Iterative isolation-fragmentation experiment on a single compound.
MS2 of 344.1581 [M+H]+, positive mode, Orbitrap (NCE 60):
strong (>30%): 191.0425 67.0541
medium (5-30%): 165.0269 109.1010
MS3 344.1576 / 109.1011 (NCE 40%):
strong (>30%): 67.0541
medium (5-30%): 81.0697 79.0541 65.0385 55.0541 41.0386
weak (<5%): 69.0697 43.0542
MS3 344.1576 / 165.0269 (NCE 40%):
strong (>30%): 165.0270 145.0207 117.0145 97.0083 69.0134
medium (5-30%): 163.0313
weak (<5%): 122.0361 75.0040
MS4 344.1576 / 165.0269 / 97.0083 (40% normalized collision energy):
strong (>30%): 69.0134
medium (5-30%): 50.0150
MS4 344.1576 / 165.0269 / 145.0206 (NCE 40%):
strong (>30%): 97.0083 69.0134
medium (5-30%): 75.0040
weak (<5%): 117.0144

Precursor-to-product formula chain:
C16H21F3N3O2+, minus C8H8F3N3O2 gives C8H13+
C16H21F3N3O2+, minus C11H17NO gives C5H4F3N2O+, minus FH gives C5H3F2N2O+
FORMULA	C16H20F3N3O2
SMILES	CC(C(=O)NCCC1=CCCCC1)n1nc(C(F)(F)F)ccc1=O
